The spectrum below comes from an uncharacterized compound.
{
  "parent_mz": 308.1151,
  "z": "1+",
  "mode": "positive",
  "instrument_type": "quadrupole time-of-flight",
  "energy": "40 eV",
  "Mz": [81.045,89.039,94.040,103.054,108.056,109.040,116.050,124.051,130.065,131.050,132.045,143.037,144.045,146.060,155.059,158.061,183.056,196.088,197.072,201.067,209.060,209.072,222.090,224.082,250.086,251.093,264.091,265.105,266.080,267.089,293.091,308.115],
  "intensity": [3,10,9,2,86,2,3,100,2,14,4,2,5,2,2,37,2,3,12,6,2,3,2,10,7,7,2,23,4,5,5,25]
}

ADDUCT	[M+H]+
NEUTRAL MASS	307.1069
PRECURSOR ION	C16H14N5O2+
FRAGMENTS	293.091 C15H11N5O2+, 158.061 C10H8NO+, 144.045 C9H6NO+
NEUTRAL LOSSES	CH3 (a methyl radical) to 293.091
FORMULA	C16H13N5O2
RDBE	13
GROUPS	benzene ring; pyridine; imidazole
NAME	2-methyl-3-[3-(1-methyl-1H-imidazol-5-yl)-1,2,4-oxadiazol-5-yl]-1,2-dihydroisoquinolin-1-one
SMILES	Cn1cncc1-c1noc(-c2cc3ccccc3c(=O)n2C)n1
